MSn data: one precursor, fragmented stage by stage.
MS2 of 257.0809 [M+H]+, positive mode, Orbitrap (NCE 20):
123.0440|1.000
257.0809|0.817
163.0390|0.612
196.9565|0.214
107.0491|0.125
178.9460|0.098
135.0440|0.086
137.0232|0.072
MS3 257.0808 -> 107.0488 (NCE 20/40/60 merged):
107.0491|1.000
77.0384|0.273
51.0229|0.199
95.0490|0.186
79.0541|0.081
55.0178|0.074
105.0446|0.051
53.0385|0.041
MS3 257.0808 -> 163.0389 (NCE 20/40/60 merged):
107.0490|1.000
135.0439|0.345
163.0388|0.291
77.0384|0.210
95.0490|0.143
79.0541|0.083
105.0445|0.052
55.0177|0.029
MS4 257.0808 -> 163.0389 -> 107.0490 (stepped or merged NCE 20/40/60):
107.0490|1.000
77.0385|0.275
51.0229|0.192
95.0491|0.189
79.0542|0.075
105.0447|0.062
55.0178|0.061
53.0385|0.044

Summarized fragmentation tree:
C15H13O4+ -(C8H6O3)-> C7H7O+
C15H13O4+ -(C6H6O)-> C9H7O3+ -(C2O2)-> C7H7O+
1. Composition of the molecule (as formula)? C15H12O4
2. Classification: Isoflavonoids / Isoflavans
3. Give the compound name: s-dihydrodaidzein
4. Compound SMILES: O=C1c2ccc(O)cc2OCC1c1ccc(O)cc1
